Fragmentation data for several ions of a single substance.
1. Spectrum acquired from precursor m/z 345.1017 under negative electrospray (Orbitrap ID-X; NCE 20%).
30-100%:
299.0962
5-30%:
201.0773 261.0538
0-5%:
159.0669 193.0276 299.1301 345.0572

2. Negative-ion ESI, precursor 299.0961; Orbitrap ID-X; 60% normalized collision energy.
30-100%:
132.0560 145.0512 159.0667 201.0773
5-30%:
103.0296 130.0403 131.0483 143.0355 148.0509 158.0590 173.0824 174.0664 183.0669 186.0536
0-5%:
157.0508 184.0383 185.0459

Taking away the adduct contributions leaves 300.1035 from 345.1017 as [M+HCOO]-, 300.1034 from 299.0961 as [M-H]-.
- What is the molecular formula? C15H16N4OS
- What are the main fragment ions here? from the [M-H]- precursor, 201.0773 C10H9N4O-, 159.0667 C8H7N4-, 145.0512 C7H5N4-, 143.0355 C7H3N4-, 132.0560 C7H6N3-
- Structure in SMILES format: CC(O)(CNc1ncnc2cnccc12)Cc1ccsc1
